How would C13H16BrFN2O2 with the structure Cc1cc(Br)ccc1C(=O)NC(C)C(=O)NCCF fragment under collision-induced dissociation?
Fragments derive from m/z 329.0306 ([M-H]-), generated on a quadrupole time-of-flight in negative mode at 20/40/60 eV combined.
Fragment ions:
mzs = [78.920, 111.020, 139.051, 168.966, 211.972, 237.987, 240.002, 263.990, 265.982, 279.014, 309.024, 329.032]
intensities = [23.6, 2.8, 3.8, 3.6, 3.8, 4.1, 3.3, 3.4, 14.4, 2.3, 100.0, 11.9]
ann = ["Br-", "C4H3N2O2-", "C6H7N2O2-", "C7H6Br-", "C8H7BrNO-", "C10H9BrNO-", "C10H11BrNO-", "C11H9BrN2O-", "C11H9BrNO2-", "C12H12BrN2O-", "C13H14BrN2O2-", "C13H15BrFN2O2-"]
